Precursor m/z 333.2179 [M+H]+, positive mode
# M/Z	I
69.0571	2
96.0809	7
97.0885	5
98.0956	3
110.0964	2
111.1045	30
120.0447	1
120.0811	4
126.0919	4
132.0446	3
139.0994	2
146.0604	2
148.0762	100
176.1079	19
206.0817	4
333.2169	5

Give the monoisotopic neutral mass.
332.2100
Write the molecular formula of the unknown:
C19H28N2O3
Annotate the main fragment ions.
176.1079 C11H14NO+; 148.0762 C9H10NO+; 111.1045 C7H13N+
SMILES:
CCN(CC)c1ccc(C(=O)OCC(=O)N2CCC(C)CC2)cc1
Instrument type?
Bruker timsTOF Pro 2
CE:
40 eV
Collision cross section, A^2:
194.6
